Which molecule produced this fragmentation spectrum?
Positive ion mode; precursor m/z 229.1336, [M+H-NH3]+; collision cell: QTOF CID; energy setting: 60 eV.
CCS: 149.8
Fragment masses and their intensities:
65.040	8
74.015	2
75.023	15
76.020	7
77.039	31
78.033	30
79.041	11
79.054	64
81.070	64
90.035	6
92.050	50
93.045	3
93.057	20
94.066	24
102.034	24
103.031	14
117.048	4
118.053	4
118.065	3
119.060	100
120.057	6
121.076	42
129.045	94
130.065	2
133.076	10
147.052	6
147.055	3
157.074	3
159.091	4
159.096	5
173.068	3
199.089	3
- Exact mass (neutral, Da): 245.1528
- Elemental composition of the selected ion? C14H17N2O+
- Annotate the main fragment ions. 129.045 C8H5N2+; 121.076 C7H9N2+; 119.060 C7H7N2+; 92.050 C6H6N+; 81.070 C6H9+; 79.054 C6H7+; 78.033 C5H4N+; 77.039 C6H5+
- Deduce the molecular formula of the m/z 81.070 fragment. C6H9+
- The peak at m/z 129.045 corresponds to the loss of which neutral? C6H12O
- Empirical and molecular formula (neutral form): C14H19N3O
- Sum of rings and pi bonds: 7
- Which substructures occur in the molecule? amide; primary amine; pyridine
- Proposed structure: NC1CCCC(C(=O)N2CCc3ccncc32)C1
- Name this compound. 3-{1H,2H,3H-pyrrolo[2,3-c]pyridine-1-carbonyl}cyclohexan-1-amine
